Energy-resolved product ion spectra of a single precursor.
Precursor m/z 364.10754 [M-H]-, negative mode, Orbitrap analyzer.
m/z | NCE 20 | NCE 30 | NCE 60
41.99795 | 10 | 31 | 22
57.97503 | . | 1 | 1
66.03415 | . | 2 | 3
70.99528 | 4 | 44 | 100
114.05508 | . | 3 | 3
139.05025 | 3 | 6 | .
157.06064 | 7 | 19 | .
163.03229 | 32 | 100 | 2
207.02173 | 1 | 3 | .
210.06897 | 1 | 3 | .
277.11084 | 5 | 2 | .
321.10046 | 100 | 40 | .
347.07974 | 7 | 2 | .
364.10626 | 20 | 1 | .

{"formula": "C15H19N5O4S", "smiles": "Cc1nc(-n2cccc2)sc1C(=O)NC(CCCNC(N)=O)C(=O)O", "name": "EiM08-09953"}
